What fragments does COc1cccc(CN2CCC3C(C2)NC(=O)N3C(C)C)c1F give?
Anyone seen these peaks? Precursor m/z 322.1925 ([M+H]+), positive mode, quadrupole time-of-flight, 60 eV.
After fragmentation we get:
77.0388	11
83.0293	21
89.0388	3
91.0544	15
95.0296	4
96.0372	34
105.0340	11
109.0452	63
123.0254	4
124.0323	15
139.0559	100
